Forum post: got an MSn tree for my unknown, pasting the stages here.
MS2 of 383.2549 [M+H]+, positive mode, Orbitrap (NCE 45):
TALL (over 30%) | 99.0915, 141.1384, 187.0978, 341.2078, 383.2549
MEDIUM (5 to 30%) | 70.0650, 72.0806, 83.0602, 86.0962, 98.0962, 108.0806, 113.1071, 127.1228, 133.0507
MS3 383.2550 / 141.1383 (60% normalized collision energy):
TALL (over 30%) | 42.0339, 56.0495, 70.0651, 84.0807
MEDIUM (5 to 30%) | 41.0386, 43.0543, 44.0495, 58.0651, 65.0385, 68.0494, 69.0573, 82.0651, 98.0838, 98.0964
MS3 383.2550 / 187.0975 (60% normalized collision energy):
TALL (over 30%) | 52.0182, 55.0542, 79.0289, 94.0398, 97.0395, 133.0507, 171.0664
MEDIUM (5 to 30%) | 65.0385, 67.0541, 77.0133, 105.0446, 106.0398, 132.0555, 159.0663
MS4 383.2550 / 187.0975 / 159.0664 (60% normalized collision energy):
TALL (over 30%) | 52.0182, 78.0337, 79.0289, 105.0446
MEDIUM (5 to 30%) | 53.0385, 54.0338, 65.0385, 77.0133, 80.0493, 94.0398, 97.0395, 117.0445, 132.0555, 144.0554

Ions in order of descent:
C21H31N6O+, minus C13H14N4O gives C8H17N2+
C21H31N6O+, minus C11H20N2O gives C10H11N4+, minus C2H4 gives C8H7N4+
Based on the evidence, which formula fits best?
C21H30N6O
Proposed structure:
CC(C)N1CCN(CC#CCOC2CCN(c3nccnc3C#N)CC2)CC1
